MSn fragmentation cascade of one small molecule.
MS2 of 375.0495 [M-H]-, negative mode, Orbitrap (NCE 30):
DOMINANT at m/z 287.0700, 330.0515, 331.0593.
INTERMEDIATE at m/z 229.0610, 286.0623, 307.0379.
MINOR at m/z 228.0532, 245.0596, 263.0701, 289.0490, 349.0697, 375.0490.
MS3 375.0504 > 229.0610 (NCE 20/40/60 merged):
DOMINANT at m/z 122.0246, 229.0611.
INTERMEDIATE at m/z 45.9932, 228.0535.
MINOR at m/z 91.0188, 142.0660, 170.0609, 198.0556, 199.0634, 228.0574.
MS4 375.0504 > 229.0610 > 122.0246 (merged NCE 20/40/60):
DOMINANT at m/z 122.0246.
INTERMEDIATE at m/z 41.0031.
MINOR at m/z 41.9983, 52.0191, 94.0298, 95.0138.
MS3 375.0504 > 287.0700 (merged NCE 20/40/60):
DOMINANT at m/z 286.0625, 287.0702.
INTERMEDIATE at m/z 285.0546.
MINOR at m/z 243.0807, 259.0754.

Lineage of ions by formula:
C21H11O7- -(C2O4)-> C19H11O3-
Neutral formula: C21H12O7. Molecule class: 1-benzopyrans. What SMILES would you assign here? O=C(O)c1ccc2c(c1)C(=O)OC21c2ccc(O)cc2Oc2cc(O)ccc21. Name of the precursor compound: 5-Carboxyfluorescein.
